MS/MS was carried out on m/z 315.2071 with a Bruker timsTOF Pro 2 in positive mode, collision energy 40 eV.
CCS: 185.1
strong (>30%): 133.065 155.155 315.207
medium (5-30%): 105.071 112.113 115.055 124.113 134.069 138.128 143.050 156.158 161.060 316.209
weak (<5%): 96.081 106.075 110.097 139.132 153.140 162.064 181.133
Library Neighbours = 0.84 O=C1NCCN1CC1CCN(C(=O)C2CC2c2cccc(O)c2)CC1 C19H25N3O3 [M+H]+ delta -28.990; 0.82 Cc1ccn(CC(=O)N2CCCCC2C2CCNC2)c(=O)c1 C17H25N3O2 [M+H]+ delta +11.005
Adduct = [M+H]+
Formula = C19H26N2O2
Smiles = CN1CCC2(CC1)CCN(C(=O)C1CC1c1cccc(O)c1)C2
